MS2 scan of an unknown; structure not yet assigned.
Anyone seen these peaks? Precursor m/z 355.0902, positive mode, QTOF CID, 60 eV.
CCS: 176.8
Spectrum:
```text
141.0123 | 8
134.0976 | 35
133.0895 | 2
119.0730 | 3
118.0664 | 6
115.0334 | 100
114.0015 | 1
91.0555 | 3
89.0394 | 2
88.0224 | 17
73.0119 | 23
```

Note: [M+H]+ assumed; M = 355.0902 - 1.0073 = 354.0829 Da.
Searched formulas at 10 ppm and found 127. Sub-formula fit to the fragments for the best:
C14H16ClFN6S -0.1 ppm, 100%
C22H14N2OS +0.7 ppm, 100%
C14H18N4O3S2 +2.5 ppm, 100%
The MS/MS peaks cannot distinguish C14H18N4O3S2 from C22H14N2OS. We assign C14H18N4O3S2 (+2.5 ppm error, RDBE 8).
Given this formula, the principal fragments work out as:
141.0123 C5H5N2OS+, loss of C9H14N2O2S
118.0664 C8H8N+, loss of C6H11N3O3S2
115.0334 C4H7N2S+, loss of C10H12N2O3S
The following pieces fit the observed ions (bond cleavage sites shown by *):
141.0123 *C(=O)Nc1ncc(C)s1
115.0334 *Nc1ncc(C)s1
ID: N(C(=O)NCc1ccc(S(=O)(=O)N(C)C)cc1)c1ncc(C)s1  FORMULA: C14H18N4O3S2
Remember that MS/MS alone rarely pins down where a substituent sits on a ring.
